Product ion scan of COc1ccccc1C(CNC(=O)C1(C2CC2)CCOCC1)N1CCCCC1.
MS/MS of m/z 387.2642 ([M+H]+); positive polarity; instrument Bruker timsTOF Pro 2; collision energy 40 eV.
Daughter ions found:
79.0551,463(C6H7+) 81.0707,1000(C6H9+) 95.0860,469(C7H11+) 107.0859,306(C8H11+) 121.0654,160(C8H9O+) 125.0967,818(C8H13O+) 150.0920,839(C9H12NO+) 272.1652,141(C17H22NO2+)
CCS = 196.6
